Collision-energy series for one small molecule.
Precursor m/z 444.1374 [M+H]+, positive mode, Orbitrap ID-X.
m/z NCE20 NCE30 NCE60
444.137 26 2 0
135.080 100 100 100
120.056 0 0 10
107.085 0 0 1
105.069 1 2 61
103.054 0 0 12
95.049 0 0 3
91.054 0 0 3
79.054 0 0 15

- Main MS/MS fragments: 135.080 C9H11O+; 105.069 C8H9+; 103.054 C8H7+; 79.054 C6H7+
- Best-fit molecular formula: C25H21N3O3S
- SMILES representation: COc1ccc(CCn2c(-c3cccs3)nc3c(c(=O)c4ccccc4n3C)c2=O)cc1
